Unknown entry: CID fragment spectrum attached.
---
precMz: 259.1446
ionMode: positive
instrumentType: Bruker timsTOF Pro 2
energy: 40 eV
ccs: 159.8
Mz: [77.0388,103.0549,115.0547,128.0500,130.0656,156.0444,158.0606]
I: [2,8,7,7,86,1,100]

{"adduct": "[M+H]+", "neutral_mass": "258.1368", "precursor_ion": "C15H19N2O2+", "fragments": "158.0606 C10H8NO+, 130.0656 C9H8N+, 128.0500 C9H6N+", "formula": "C15H18N2O2", "rdbe": "8", "groups": "secondary amine, benzene ring, pyridine", "name": "3-{[(oxan-3-yl)amino]methyl}quinolin-2-ol", "smiles": "Oc1nc2ccccc2cc1CNC1CCCOC1"}
